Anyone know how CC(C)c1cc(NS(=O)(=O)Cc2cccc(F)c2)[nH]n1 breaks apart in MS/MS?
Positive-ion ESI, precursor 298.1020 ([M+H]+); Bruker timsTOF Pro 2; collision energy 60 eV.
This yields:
'82.0401' '3' = C3H4N3+;
'83.0293' '35';
'89.0387' '4' = C7H5+;
'109.0451' '100' = C7H6F+;
'110.0717' '12' = C5H8N3+;
'130.0072' '5' = C3H4N3OS+
CCS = 162.3
